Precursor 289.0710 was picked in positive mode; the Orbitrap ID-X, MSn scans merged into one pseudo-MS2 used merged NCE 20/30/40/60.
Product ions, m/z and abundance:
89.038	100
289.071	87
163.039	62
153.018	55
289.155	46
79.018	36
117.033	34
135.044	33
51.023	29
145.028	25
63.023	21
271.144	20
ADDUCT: [M+H]+
NEUTRAL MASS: 288.0634
PRECURSOR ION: C15H13O6+
FRAGMENTS: 163.039 C9H7O3+; 153.018 C7H5O4+; 117.033 C8H5O+; 89.038 C7H5+; 79.018 C5H3O+
DIAGNOSTIC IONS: 163.039 = caffeoyl acylium
FORMULA: C15H12O6
RDBE: 10
CLASS: Chalcones and dihydrochalcones
NP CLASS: Shikimates and Phenylpropanoids > Flavonoids > Chalcones
GROUPS: ketone, phenol, benzene ring
SMILES: O=C(C=Cc1ccc(O)c(O)c1)c1ccc(O)c(O)c1O
NAME: Okanin
REPORTED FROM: Cacia confusa, Acacia confusa, Bidens pilosa, among others
